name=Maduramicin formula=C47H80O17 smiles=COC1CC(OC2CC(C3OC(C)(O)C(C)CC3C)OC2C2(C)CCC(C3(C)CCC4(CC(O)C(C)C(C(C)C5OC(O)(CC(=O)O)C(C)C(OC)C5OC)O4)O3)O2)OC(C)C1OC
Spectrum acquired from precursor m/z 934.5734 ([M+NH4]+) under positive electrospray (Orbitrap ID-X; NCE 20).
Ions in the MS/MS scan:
# Ion m/z | height (%) | Annotation
59.0488 | 6 | C3H7O+
127.0746 | 9 | C7H11O2+
159.1012 | 11 | C8H15O3+
181.1220 | 17 | 
199.1317 | 6 | 
375.2528 | 14 | 
393.2634 | 100 | C23H37O5+
405.2636 | 7 | C24H37O5+
421.2583 | 5 | C24H37O6+
433.2949 | 12 | 
551.3582 | 12 | C31H51O8+
597.3789 | 11 | 
629.4042 | 47 | 
